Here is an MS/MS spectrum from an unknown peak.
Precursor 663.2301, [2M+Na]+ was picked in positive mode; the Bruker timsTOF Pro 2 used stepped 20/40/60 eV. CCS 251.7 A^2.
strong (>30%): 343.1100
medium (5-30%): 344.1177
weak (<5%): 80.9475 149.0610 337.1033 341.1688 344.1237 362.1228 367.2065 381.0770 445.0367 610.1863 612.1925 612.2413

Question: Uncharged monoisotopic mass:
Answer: 320.1195
Question: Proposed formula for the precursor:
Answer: C32H40N4NaO6S2+
Question: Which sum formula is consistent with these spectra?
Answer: C16H20N2O3S
Question: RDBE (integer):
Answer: 8
Question: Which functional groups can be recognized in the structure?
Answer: methoxy; aniline nitrogen; sulfonamide; benzene ring; pyridine
Question: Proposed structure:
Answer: COc1ccc(S(=O)(=O)Nc2c(C)cccc2C(C)C)cn1
